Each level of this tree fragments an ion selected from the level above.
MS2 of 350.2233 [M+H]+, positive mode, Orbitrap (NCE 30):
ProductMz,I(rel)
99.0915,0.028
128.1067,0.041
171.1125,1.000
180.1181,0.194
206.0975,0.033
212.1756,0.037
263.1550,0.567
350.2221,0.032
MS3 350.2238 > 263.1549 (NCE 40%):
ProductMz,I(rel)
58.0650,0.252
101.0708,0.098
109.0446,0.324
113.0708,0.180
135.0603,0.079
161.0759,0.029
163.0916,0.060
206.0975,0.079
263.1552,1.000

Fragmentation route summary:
C19H29FN3O2+ -(C4H9NO)-> C15H20FN2O+
Formula	C19H28FN3O2
Smiles	CC(CN1CCOCC1)NC(=O)N1CCCC1Cc1ccc(F)cc1
